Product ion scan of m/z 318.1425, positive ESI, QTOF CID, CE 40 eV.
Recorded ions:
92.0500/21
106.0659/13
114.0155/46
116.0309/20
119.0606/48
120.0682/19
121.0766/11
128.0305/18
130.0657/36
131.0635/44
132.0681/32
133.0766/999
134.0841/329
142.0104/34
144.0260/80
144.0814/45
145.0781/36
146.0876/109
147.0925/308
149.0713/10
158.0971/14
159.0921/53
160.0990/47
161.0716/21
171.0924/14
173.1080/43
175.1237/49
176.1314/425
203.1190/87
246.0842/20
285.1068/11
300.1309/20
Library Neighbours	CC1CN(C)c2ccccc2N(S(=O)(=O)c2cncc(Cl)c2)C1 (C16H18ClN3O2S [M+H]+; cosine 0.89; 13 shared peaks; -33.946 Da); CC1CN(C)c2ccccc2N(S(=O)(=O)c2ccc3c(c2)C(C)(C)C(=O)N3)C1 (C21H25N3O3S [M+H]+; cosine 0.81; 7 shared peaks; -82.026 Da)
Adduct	[M+H]+
Formula	C17H17F2N3O
Fragments	203.1190 C12H15N2O+, 176.1314 C11H16N2+, 144.0260 C6H4F2NO+, 134.0841 C8H10N2+, 133.0766 C8H9N2+
Groups	amide, aniline nitrogen, benzene ring, pyridine, aryl fluoride
Smiles	CC1CN(C)c2ccccc2N(C(=O)c2ncc(F)cc2F)C1
